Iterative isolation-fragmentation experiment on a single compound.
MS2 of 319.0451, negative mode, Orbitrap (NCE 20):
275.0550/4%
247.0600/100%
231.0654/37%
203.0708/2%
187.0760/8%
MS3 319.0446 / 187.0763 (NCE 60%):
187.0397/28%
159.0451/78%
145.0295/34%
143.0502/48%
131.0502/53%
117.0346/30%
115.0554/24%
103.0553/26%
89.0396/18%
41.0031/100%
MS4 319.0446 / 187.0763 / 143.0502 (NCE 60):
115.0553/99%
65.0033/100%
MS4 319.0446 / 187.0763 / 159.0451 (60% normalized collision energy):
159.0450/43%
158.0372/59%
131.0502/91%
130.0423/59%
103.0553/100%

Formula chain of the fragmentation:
C15H11O8-, minus C3O6 gives C12H11O2-, minus C2H4O gives C10H7O-
C15H11O8-, minus C3O6 gives C12H11O2-, minus C2H4 gives C10H7O2-
adduct	[M-H]-
formula	C15H12O8
name	alternarian acid
smiles	c1(C)cc(C(=O)O)oc(=O)c1-c1cc(OC)cc(O)c1C(=O)O
